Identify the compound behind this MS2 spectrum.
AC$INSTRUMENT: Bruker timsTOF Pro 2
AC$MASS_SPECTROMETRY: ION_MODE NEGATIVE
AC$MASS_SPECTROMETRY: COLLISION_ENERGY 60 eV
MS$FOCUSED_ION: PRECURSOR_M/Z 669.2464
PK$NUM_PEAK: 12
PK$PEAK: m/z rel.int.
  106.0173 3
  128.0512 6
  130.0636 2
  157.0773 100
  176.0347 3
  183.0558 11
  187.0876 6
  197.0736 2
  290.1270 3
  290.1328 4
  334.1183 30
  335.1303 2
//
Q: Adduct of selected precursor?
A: [2M-H]-
Q: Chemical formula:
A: C19H17N3O3
Q: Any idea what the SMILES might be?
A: O=C(Cc1cnn(-c2ccccc2)c1)NCc1cccc(C(=O)O)c1
Q: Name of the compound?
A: 3-{[2-(1-phenyl-1H-pyrazol-4-yl)acetamido]methyl}benzoic acid
